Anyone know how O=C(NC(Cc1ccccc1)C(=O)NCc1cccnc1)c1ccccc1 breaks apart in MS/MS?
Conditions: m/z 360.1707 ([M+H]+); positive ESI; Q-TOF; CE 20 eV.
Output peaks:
> 30 % at m/z 109.077 [C6H9N2+]	224.108 [C15H14NO+].
5–30 % at m/z 105.034 [C7H5O+]	252.103 [C16H14NO2+]	360.172 [C22H22N3O2+].
CCS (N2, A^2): 191.9
